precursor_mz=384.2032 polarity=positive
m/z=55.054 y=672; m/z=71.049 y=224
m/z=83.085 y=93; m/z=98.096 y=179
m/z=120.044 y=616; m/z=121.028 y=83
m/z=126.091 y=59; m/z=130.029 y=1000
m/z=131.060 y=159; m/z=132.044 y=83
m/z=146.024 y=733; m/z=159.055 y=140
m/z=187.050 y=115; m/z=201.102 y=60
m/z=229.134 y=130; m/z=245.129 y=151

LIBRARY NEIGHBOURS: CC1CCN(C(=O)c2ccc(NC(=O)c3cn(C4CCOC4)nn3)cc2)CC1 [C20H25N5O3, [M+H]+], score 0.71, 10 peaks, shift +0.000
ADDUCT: [M+H]+
CANDIDATE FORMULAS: C20H25N5O3 (+0.5 ppm), C20H33NO2S2 (+1.7 ppm), C16H29F3N3O2P (+2.5 ppm), C15H26ClN9O (+2.7 ppm); 26 CHNOPSFCl formulas within 5 ppm
FORMULA: C20H25N5O3
PRECURSOR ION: C20H26N5O3+
FRAGMENTS: 146.024 C8H4NO2+, 130.029 C8H4NO+, 55.054 C4H7+
SMILES: O=C(Nc1ccc(C(=O)N2CCCCCC2)cc1)c1cn(C2CCOC2)nn1
INSTRUMENT: Orbitrap ID-X
COLLISION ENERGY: NCE 60%
